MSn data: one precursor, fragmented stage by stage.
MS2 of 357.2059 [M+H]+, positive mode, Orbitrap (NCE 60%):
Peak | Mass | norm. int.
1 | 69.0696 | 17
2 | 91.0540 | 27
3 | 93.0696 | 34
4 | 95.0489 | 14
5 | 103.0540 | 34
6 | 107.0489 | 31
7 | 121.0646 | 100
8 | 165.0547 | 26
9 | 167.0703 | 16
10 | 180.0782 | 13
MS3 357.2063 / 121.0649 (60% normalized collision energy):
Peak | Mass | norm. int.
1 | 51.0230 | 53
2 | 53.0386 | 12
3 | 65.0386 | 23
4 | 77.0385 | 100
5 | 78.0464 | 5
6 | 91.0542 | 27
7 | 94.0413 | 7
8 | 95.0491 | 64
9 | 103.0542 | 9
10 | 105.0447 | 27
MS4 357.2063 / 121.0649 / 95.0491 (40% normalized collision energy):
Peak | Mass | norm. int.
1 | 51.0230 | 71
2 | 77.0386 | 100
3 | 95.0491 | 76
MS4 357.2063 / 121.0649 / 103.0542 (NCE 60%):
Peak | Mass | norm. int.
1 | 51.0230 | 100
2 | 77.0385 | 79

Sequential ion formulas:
C22H29O4+, minus C14H20O3 gives C8H9O+, minus C2H2 gives C6H7O+
C22H29O4+, minus C14H20O3 gives C8H9O+, minus H2O gives C8H7+
1. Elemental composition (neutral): C22H28O4
2. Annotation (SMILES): COc1cc(CCc2ccc(OCC=C(C)C)cc2)cc(OC)c1OC
